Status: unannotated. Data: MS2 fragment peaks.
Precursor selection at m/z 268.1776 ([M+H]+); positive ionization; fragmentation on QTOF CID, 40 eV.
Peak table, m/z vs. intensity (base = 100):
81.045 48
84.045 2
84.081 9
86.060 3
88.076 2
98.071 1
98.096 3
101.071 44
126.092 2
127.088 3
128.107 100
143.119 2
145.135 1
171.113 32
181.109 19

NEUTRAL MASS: 267.1695
FRAGMENTS: 181.109 C8H13N4O+, 171.113 C8H15N2O2+, 128.107 C7H14NO+, 101.071 C4H9N2O+, 81.045 C4H5N2+
NEUTRAL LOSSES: C4H9NO (morpholine) to 181.109
FORMULA: C12H21N5O2
RDBE: 5
GROUPS: tertiary amine, urea, morpholine, pyrazole
SMILES: CC(CN1CCOCC1)NC(=O)NCc1cc[nH]n1
